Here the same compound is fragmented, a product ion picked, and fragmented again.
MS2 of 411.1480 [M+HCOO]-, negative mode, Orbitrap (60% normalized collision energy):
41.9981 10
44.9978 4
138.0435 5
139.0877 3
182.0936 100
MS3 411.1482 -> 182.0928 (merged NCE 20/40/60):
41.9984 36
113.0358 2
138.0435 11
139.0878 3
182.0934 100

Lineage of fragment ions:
C18H21F2N4O5- -(C10H9F2NO3)-> C8H12N3O2-
What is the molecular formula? C17H20F2N4O3. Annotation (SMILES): CC(NC(=O)N1CCC2(CC1)NC(=O)N(C)C2=O)c1cccc(F)c1F.
